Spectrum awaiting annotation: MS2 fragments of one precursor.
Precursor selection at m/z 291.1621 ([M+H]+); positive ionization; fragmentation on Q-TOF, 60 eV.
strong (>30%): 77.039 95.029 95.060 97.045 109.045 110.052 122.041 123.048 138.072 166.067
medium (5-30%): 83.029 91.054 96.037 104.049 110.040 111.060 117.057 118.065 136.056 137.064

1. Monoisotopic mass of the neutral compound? 290.1543
2. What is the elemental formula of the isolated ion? C15H20FN4O+
3. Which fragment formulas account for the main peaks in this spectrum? 166.067 C9H9FNO+; 123.048 C7H6FN+; 109.045 C7H6F+; 97.045 C6H6F+; 77.039 C6H5+
4. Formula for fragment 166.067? C9H9FNO+
5. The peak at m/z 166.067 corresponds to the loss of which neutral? C6H11N3
6. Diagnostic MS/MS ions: 109.045 = fluorobenzyl, 77.039 = phenyl
7. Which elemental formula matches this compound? C15H19FN4O
8. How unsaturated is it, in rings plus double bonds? 8
9. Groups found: amide, aniline nitrogen, benzene ring, imidazole, aryl fluoride
10. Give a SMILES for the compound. CN(Cc1nccn1C)C(=O)c1ccc(N(C)C)cc1F
